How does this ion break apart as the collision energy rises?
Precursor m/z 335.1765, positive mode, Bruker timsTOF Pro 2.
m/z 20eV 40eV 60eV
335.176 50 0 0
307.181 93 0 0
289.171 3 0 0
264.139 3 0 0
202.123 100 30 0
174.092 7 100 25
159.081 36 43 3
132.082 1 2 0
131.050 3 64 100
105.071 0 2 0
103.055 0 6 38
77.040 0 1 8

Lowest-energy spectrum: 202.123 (C13H16NO+) on top. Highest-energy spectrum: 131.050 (C9H7O+) on top.
ADDUCT: [M+H]+
FORMULA: C21H22N2O2
SMILES: O=C1NCCN(C(=O)c2ccc(C3CCC3)cc2)C1c1ccccc1
